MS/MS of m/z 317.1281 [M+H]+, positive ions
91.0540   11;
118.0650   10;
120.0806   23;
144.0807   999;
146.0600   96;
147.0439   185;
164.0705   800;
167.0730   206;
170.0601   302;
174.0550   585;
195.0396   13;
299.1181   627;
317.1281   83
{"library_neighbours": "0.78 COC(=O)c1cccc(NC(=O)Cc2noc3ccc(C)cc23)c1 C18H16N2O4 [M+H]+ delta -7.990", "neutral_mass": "316.1212", "formula": "C20H16N2O2", "neutral_losses": "H2O (water) to 299.1181", "smiles": "Cc1ccc2onc(CC(=O)Nc3ccc4ccccc4c3)c2c1", "instrument": "Orbitrap ID-X", "collision_energy": "NCE 30%"}
